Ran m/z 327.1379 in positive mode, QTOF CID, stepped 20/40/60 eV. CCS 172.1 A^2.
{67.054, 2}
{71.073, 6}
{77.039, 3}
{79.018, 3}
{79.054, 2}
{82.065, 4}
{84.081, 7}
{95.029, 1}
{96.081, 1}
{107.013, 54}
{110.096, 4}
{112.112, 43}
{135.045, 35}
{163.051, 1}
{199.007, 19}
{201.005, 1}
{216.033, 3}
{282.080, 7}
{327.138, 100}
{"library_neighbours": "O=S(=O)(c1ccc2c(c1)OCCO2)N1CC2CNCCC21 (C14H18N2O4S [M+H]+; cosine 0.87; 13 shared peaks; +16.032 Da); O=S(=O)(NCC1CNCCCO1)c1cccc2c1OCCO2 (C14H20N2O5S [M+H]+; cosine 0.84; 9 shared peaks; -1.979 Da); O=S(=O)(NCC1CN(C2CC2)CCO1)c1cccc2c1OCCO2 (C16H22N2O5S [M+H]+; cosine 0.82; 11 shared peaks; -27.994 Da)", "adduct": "[M+H]+", "formula": "C15H22N2O4S", "smiles": "CN(C)C1CCCC1NS(=O)(=O)c1cccc2c1OCCO2"}
